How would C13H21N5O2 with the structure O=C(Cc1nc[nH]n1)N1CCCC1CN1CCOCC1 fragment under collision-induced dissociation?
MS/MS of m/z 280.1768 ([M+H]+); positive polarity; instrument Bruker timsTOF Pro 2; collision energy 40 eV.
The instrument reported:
strong (>30%): 193.109 [C9H13N4O+] 84.081 [C5H10N+]
medium (5-30%): 110.036 [C4H4N3O+] 82.040 [C3H4N3+]
Collision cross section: 161.4
